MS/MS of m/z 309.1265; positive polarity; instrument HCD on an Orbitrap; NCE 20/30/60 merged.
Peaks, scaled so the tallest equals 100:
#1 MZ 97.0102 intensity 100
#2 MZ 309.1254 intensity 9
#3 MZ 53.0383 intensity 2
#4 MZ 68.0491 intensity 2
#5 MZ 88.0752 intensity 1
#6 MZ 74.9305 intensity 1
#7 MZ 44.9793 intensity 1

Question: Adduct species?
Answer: [M+H]+
Question: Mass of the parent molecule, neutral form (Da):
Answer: 308.1195
Question: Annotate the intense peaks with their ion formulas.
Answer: 97.0102 C5H5S+
Question: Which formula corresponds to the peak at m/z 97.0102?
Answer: C5H5S+
Question: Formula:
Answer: C15H20N2O3S
Question: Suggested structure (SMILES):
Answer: O=C(Cc1c(C)noc1C)N(CCOC)Cc1ccsc1
